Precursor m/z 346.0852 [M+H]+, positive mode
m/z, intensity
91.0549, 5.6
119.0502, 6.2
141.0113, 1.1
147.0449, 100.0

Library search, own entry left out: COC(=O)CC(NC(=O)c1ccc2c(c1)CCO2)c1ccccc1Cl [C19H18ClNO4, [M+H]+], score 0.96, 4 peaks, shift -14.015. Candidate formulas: C17H16FN3S2 (+2.8 ppm), C18H16ClNO4 (+3.3 ppm), C15H20ClNO4S (-6.5 ppm), C16H15F4NOS (-9.1 ppm); 93 CHNOPSFCl formulas within 10 ppm. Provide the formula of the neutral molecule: C18H16ClNO4. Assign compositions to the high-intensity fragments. 147.0449 C9H7O2+; 119.0502 C8H7O+; 91.0549 C7H7+. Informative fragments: 91.0549 = benzyl/tropylium. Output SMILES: c1cc2c(cc1C(=O)NC(CC(=O)O)c1cccc(Cl)c1)CCO2. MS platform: Bruker timsTOF Pro 2. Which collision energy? 40 eV. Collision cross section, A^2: 182.7.
